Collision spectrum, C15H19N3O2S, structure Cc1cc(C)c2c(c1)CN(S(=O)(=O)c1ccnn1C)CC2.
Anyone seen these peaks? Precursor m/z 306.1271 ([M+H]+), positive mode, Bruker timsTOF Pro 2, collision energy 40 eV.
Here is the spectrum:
81.0454 ... 21
82.0531 ... 35
83.0609 ... 100
105.0703 ... 25
131.0859 ... 17
133.1015 ... 97
144.0811 ... 19
145.0889 ... 42
146.0964 ... 23
147.0231 ... 22
160.1125 ... 56
174.0337 ... 61
